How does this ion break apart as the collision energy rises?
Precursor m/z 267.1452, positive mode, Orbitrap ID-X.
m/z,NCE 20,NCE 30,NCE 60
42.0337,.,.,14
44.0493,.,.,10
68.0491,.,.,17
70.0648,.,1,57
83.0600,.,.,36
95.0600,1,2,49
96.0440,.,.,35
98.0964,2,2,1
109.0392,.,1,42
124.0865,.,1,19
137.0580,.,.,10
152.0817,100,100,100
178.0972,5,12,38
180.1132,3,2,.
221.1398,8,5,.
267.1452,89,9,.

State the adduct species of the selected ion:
[M+H]+
What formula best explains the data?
C12H18N4O3
SMILES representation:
C1CN(C(C)C(=O)O)CCN1c1nccc(OC)n1
